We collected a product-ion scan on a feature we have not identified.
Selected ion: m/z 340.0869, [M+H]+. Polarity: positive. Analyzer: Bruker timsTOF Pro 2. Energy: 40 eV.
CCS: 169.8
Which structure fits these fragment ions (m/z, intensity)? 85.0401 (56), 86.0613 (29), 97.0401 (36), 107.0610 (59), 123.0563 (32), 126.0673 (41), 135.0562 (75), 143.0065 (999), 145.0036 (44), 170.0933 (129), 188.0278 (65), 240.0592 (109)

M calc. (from [M+H]+): 340.0869 - 1.0073 = 339.0796 Da
Of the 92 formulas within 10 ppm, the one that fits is C15H15ClFN3O3 (+3.0 ppm, RDBE 9).
Taking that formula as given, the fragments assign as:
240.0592 C12H12ClFNO+, loss of C3H4N2O2
188.0278 C8H8ClFNO+, loss of C7H8N2O2
143.0065 C7H5ClF+, loss of C8H11N3O3
97.0401 C4H5N2O+, loss of C11H11ClFNO2
85.0401 C3H5N2O+, loss of C12H11ClFNO2
Substructure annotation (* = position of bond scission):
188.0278 *NC(=O)Cc1ccc(F)cc1Cl
143.0065 *Cc1ccc(F)cc1Cl
97.0401 *C(*)Oc1cn[nH]c1
85.0401 *Oc1cn[nH]c1
The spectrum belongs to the C15H15ClFN3O3 compound O1CC(NC(=O)Cc2ccc(F)cc2Cl)C(Oc2cn[nH]c2)C1.
